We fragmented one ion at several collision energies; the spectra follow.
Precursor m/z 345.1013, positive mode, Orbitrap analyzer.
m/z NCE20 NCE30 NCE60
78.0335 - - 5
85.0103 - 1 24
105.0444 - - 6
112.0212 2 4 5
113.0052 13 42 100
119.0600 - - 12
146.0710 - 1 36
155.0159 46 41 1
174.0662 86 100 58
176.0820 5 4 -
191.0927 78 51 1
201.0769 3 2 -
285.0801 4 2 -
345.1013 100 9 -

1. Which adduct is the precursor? [M+H]+
2. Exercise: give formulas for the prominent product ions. 191.0927 C9H11N4O+, 174.0662 C9H8N3O+, 155.0159 C7H7O2S+, 146.0710 C8H8N3+, 85.0103 C4H5S+
3. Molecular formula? C16H16N4O3S
4. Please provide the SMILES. Cc1cc2ncc(C(=O)NC(CC(=O)O)c3cccs3)c(C)n2n1
